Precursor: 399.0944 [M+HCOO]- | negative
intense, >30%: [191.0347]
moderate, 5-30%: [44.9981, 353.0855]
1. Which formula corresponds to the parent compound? C16H18O9
2. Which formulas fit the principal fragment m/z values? 191.0347 C10H7O4-; 44.9981 CHO2-
3. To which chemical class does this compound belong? Organooxygen compounds / Carbohydrates and carbohydrate conjugates
4. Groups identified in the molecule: phenol; alcohol; glycoside; benzene ring
5. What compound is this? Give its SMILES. Cc1cc(=O)c2c(O)cc(OC3OC(CO)C(O)C(O)C3O)cc2o1
6. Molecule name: Undulatoside A
7. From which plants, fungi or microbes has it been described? Sinoadina racemosa, Pancratium biflorum and 1 more
8. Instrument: Orbitrap ID-X
9. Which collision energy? NCE 20%
